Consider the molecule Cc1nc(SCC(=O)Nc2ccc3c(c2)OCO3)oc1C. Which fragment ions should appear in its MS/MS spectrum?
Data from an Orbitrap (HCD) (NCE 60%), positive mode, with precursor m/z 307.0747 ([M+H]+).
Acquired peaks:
DOMINANT [over 30%]: 55.054, 82.065, 92.049, 100.021, 128.016, 142.032
INTERMEDIATE [5 to 30%]: 120.044, 148.039
